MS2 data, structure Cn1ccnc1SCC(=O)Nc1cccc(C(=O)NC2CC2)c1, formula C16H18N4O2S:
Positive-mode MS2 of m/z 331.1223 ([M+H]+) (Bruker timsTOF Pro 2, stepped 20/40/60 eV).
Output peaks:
113.017 Th / 19
115.033 Th / 17
127.033 Th / 78
132.045 Th / 24
155.028 Th / 100
274.064 Th / 50
331.123 Th / 76
Ion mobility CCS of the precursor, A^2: 176.4
